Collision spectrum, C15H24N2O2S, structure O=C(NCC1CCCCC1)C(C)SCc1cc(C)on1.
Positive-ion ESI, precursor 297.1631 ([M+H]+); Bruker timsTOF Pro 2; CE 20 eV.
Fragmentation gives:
114.1284 (2) = C7H16N+
156.0483 (100) = C7H10NOS+
184.0432 (50) = C8H10NO2S+
279.1531 (4) = C15H23N2OS+
297.1639 (19) = C15H25N2O2S+
CCS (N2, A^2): 175.7
